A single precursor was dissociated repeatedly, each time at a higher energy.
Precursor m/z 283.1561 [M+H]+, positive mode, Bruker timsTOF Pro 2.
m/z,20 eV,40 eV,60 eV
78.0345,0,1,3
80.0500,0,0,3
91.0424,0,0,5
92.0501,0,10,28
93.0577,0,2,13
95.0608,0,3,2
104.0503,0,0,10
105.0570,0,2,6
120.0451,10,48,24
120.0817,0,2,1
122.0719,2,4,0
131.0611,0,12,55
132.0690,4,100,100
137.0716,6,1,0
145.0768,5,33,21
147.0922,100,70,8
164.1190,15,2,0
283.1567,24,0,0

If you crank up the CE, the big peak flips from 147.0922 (C9H11N2+) to 132.0690 (C8H8N2+).
Question: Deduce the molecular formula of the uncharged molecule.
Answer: C16H18N4O
Question: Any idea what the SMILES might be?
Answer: Cc1ccnc(C(NC(=O)Cc2cccnc2)C2CC2)n1
